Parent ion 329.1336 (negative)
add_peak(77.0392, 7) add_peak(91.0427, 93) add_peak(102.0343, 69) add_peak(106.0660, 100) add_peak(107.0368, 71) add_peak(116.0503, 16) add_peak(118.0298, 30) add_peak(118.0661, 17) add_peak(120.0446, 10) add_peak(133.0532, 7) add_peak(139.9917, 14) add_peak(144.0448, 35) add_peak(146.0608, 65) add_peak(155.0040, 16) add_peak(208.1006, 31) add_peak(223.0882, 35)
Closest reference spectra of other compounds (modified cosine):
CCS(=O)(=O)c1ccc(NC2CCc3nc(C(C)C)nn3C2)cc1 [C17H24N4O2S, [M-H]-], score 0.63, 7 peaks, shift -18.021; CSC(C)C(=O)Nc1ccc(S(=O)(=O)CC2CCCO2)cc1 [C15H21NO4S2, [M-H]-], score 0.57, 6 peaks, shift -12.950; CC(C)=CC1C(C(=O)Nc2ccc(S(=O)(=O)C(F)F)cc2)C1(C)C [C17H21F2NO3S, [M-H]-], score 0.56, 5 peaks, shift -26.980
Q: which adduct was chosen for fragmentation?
[M-H]-
Which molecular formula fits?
C18H22N2O2S
Structure, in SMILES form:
c1(S(=O)(=O)CC)ccc(NC2CCN(c3ccccc3)C2)cc1
Instrument:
Bruker timsTOF Pro 2
Collision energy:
60 eV
Collision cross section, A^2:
186.0
